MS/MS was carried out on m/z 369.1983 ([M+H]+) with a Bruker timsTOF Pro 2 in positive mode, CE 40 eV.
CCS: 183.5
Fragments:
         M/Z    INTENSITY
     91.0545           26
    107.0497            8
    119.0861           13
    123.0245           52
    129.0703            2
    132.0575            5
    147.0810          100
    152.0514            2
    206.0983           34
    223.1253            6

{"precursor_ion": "C22H26FN2O2+", "formula": "C22H25FN2O2", "smiles": "O=C(c1ccccc1F)N1CCC(NC2CCCOc3ccccc32)CC1"}
